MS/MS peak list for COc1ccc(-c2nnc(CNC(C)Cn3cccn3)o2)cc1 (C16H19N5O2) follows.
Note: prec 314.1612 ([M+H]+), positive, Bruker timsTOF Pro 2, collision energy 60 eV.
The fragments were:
ions:
  67.0419: 29
  69.0449: 147
  70.0652: 895
  77.0387: 535
  79.0539: 36
  81.0447: 999
  82.0662: 49
  90.0330: 50
  92.0260: 172
  103.0422: 63
  107.0490: 236
  109.0762: 778
  122.0611: 67
  133.0522: 274
  134.0485: 28
  135.0444: 912
  138.1030: 104
  149.0700: 37
  150.0549: 60
  177.0653: 50
